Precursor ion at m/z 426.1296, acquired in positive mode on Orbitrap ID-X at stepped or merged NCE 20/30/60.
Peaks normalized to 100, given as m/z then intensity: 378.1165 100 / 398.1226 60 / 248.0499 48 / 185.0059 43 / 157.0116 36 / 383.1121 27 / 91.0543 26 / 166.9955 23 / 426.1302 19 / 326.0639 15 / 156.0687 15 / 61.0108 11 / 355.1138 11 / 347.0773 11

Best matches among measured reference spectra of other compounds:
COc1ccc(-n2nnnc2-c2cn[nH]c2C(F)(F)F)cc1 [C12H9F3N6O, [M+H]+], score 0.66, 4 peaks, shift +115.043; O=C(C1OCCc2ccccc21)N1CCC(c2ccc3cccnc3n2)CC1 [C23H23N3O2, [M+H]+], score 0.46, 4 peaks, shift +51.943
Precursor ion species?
[M+H]+
State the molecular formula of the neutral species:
C20H14F3N7O
Which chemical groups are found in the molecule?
amide; benzene ring; pyrimidine; trifluoromethyl
Tentative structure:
c1(-c2ncc(-c3nnnn3-c3ccc(C)cc3)c(C(F)(F)F)n2)ccc(C(N)=O)cc1
Name:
4-[5-[1-(4-methylphenyl)-1H-tetraazol-5-yl]-4-(trifluoromethyl)-2-pyrimidinyl]benzamide
